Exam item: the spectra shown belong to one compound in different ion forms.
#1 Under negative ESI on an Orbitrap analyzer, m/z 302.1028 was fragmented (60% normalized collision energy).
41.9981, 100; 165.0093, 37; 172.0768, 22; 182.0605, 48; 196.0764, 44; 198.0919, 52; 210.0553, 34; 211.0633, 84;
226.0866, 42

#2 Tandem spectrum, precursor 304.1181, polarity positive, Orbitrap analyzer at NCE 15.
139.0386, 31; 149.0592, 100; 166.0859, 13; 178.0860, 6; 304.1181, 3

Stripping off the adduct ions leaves 303.1101 from 302.1028 as [M-H]-; 303.1108 from 304.1181 as [M+H]+.
Proposed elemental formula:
C16H17NO5
For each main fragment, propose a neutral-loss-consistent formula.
from the [M+H]+ precursor, 178.0860 C10H12NO2+; 166.0859 C9H12NO2+; 149.0592 C9H9O2+; 139.0386 C7H7O3+
Inferred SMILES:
COc1ccc(C)cc1C(=O)NCc1cc(C(=O)O)c(C)o1
